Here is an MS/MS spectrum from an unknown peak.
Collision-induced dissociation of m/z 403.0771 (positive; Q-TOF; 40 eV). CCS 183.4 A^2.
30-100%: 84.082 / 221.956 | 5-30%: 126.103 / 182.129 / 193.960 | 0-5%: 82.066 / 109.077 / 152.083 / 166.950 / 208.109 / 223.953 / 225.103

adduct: [M+H]+
formula: C18H19BrN4O2
smiles: CCc1nc(C2CCCCN2C(=O)c2[nH]c3ccccc3c2Br)no1
